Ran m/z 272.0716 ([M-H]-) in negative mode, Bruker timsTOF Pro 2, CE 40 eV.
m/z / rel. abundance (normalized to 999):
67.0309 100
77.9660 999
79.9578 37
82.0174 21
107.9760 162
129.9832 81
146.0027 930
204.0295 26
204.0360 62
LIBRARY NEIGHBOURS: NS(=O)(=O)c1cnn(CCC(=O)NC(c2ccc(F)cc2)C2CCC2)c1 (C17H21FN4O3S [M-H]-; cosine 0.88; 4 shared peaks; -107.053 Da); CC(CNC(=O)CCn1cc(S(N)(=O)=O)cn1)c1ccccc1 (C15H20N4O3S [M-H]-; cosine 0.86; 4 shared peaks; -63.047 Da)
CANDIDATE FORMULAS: C10H15N3O4S (+2.0 ppm), C9H17ClFNO5 (+3.5 ppm), C11H8FN7O (+5.3 ppm), C11H16FN3S2 (+7.0 ppm), C10H18ClF2NOS (+8.4 ppm); 36 CHNOPSFCl formulas within 10 ppm
FORMULA: C10H15N3O4S
FRAGMENTS: 146.0027 C3H4N3O2S-, 129.9832 C3H2N2O2S-, 79.9578 O3S-, 77.9660 NO2S-, 67.0309 C3H3N2-
SMILES: C1(CNS(=O)(=O)c2c[nH]cn2)(C(=O)O)CCCC1
NAME: 1-[(1H-imidazole-4-sulfonamido)methyl]cyclopentane-1-carboxylic acid
